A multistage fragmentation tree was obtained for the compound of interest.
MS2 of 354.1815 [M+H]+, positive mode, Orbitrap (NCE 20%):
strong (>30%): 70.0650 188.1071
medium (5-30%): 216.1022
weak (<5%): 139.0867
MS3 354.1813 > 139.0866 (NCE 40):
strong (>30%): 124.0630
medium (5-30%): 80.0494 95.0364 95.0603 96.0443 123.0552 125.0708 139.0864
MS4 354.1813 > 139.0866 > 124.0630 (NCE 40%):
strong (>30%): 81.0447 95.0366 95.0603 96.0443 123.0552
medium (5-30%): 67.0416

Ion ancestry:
C20H24N3O3+ -(C13H13NO2)-> C7H11N2O+ -(CH3)-> C6H8N2O+
- Molecular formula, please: C20H23N3O3
- Enter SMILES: COc1ccc(N(C)C(=O)C2CCCN2C(=O)Cc2ccccc2)cn1
